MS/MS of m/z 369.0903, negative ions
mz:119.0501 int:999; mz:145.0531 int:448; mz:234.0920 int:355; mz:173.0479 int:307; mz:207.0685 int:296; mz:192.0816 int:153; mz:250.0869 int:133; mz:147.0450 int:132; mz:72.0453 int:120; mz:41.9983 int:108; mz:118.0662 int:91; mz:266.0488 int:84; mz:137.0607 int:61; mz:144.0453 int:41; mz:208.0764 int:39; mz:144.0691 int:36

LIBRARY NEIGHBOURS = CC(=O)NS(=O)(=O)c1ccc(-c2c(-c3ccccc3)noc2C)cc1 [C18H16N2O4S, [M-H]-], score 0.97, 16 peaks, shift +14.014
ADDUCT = [M-H]-
FORMULA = C19H18N2O4S
FRAGMENTS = 234.0920 C16H12NO-; 192.0816 C14H10N-; 145.0531 C9H7NO-; 72.0453 C3H6NO-; 41.9983 CNO-
GROUPS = amide; sulfonamide; benzene ring
SMILES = CCC(=O)NS(=O)(=O)c1ccc(-c2c(-c3ccccc3)noc2C)cc1
NAME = Parecoxib
INSTRUMENT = Orbitrap ID-X
COLLISION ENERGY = 45% (normalized)
